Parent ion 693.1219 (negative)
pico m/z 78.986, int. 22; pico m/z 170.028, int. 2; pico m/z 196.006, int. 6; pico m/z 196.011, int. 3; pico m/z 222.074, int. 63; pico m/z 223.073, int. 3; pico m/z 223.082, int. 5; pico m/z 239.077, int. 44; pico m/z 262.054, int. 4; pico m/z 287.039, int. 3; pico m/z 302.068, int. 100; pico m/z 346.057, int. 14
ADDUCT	[2M-H]-
FORMULA	C14H15F2NO5S
PRECURSOR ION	C28H29F4N2O10S2-
FRAGMENTS	222.074 C12H10F2NO-, 78.986 CH3O2S-
RDBE	7
SMILES	CS(=O)(=O)c1cc(NC(=O)CC2CC(F)(F)C2)cc(C(=O)O)c1
INSTRUMENT	Bruker timsTOF Pro 2
COLLISION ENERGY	60 eV
CCS	261.6
